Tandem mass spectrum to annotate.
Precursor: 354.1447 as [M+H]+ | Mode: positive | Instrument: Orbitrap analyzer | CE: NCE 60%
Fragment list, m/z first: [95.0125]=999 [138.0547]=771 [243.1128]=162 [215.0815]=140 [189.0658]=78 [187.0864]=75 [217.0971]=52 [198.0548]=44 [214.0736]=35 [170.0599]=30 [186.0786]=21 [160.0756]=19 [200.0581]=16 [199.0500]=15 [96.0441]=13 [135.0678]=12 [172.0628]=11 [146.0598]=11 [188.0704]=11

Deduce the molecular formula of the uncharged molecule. C19H19N3O4. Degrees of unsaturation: 12. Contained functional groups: amide; benzene ring; furan. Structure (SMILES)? CCOc1ccc(-c2ccc(=O)n(CCNC(=O)c3ccco3)n2)cc1.
